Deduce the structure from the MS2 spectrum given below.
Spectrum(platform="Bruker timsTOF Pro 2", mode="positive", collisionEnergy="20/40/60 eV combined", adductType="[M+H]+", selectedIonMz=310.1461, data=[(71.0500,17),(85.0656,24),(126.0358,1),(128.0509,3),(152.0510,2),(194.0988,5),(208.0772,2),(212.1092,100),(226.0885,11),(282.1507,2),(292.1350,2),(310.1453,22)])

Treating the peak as [M+H]+ leaves a neutral of 310.1461 - 1.0073 = 309.1388 Da.
Of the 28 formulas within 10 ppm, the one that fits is C16H20FNO4 (+3.8 ppm, RDBE 7).
Interpretation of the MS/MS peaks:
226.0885 C11H13FNO3+, loss of C5H8O
212.1092 C11H15FNO2+, loss of C5H6O2
194.0988 C11H13FNO+, loss of C5H8O3
85.0656 C5H9O+, loss of C11H12FNO3
71.0500 C4H7O+, loss of C12H14FNO3
Matched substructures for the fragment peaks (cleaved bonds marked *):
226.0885 *Oc1ccc(F)cc1NC(=O)C1CCCO1
212.1092 *Nc1cc(F)ccc1OCC1CCCO1
85.0656 *CC1CCCO1
The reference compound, O=C(Nc1cc(F)ccc1OCC1CCCO1)C1CCCO1, has the formula C16H20FNO4.
